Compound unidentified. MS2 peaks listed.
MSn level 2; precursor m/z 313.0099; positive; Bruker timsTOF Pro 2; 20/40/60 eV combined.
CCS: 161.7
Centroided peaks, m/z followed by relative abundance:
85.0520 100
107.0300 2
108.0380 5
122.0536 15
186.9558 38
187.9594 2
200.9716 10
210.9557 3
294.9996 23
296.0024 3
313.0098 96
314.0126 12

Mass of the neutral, [M+H]+ basis: 313.0099 - 1.0073 = 312.0026 Da
The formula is C11H10BrFN4O (+1.4 ppm, RDBE 8).
Fragment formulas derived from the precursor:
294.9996 C11H9BrFN4+, loss of water (H2O)
210.9557 C9H5BrF+, loss of C2H6N4O
200.9716 C8H7BrF+, loss of C3H4N4O
186.9558 C7H5BrF+, loss of C4H6N4O
122.0536 C8H7F+, loss of C3H4BrN4O
108.0380 C7H5F+, loss of C4H6BrN4O
85.0520 C2H5N4+, loss of C9H6BrFO
The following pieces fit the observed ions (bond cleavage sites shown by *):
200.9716 *CCc1ccc(Br)cc1F
186.9558 *Cc1ccc(Br)cc1F
122.0536 *CCc1ccc(*)cc1F
108.0380 *Cc1ccc(*)cc1F
Everything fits O=C(CCc1ccc(Br)cc1F)Nc1nnc[nH]1, a C11H10BrFN4O molecule.
